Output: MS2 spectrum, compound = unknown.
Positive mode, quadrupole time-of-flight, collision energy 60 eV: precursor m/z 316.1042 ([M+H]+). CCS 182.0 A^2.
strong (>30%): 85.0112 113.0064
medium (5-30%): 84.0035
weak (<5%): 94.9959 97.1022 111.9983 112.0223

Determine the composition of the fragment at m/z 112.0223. C5H6NS+
Write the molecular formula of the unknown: C14H21NO3S2
Translate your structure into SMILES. C(NC(=O)C1CCC(C)CC1)c1ccc(S(C)(=O)=O)s1
